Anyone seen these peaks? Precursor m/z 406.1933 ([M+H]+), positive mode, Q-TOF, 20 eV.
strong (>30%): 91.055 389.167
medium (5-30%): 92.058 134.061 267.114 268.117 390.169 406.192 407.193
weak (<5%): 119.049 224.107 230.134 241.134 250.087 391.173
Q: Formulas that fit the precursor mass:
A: C24H24FN3O2 (+1.9 ppm), C18H32ClF4NS (-4.9 ppm), C21H25F6N (-7.6 ppm); 104 CHNOPSFCl formulas within 10 ppm
Q: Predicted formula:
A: C24H24FN3O2
Q: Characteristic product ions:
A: 91.055 = benzyl/tropylium
Q: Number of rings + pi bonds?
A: 14
Q: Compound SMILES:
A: NC(=O)c1cccc(CN(Cc2ccccc2)C(=O)NCCc2ccc(F)cc2)c1
